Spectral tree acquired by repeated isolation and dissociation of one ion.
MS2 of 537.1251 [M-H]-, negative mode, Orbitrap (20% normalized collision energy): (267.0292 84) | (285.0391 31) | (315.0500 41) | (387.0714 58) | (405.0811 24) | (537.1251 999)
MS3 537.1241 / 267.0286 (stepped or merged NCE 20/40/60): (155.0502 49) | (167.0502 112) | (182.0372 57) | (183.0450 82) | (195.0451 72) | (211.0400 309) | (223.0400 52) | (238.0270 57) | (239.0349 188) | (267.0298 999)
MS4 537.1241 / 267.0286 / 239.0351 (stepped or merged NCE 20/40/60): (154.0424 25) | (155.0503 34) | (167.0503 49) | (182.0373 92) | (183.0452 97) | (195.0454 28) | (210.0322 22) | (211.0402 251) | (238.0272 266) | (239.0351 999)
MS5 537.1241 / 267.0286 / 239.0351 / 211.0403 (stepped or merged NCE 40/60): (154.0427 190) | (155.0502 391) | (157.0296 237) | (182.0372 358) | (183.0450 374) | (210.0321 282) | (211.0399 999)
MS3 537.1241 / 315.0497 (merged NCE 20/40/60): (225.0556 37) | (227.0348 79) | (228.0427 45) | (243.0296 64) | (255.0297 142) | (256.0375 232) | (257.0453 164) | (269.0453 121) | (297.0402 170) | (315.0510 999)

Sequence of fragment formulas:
C24H25O14-, minus C9H18O9 gives C15H7O5-, minus CO gives C14H7O4-, minus CO gives C13H7O3-
C24H25O14-, minus C8H14O7 gives C16H11O7-
Formula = C24H26O14
Class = Organoheterocyclic compounds / Benzopyrans
Smiles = O=c1c2cc(O)ccc2oc2cc(O)c(C3OC(CO)C(O)C(O)C3OC3OCC(O)(CO)C3O)c(O)c12
Name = Sibiricaxanthone B
